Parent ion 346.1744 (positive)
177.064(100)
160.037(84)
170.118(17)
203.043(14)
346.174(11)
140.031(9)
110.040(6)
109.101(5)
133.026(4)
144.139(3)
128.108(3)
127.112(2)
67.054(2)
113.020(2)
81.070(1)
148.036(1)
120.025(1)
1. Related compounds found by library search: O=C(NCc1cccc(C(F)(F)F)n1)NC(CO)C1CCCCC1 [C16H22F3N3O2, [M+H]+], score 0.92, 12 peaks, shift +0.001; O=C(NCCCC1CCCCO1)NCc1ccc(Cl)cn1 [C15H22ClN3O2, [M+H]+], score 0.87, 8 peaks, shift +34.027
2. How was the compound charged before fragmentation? [M+H]+
3. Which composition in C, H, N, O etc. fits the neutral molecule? C16H22F3N3O2
4. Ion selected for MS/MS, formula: C16H23F3N3O2+
5. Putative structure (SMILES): FC(F)(F)c1cccc(CNC(=O)NCC2CCOC(C)(C)C2)n1
6. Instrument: Bruker timsTOF Pro 2
7. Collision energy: 20/40/60 eV combined
8. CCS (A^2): 181.6
